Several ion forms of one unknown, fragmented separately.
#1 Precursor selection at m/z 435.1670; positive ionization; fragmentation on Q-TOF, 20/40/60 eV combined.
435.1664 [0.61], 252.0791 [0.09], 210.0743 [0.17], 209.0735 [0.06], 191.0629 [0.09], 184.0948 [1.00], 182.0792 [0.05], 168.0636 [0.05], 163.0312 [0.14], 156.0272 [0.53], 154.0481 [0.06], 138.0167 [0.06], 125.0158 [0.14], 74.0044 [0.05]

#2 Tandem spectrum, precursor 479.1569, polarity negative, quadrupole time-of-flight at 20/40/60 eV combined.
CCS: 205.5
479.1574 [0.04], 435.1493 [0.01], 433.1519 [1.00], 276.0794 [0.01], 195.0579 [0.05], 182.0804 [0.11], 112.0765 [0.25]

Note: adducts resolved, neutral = 434.1597 from 435.1670 as [M+H]+; 434.1587 from 479.1569 as [M+HCOO]-.
{"formula": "C20H26ClF3N2O3", "fragments": "from the [M+H]+ precursor, 210.0743 C8H11F3NO2+; 191.0629 C7H9F2N2O2+; 184.0948 C7H13F3NO+; 163.0312 C5H5F2N2O2+; 156.0272 C4H5F3NO2+", "name": "N-{[4-(3-chlorophenyl)oxan-4-yl]methyl}-2,2-dimethyl-6-(trifluoromethyl)morpholine-4-carboxamide", "smiles": "c1cc(Cl)cc(C2(CNC(=O)N3CC(C(F)(F)F)OC(C)(C)C3)CCOCC2)c1"}
